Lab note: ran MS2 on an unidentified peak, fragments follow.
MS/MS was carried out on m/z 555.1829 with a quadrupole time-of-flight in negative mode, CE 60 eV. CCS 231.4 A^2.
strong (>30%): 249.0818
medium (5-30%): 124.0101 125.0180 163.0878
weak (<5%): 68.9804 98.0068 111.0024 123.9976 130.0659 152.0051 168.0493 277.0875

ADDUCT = [2M-H]-
FORMULA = C11H14N6OS
SMILES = c1sc(CNC(=O)C(C)C2CC2)nc1-c1nn[nH]n1
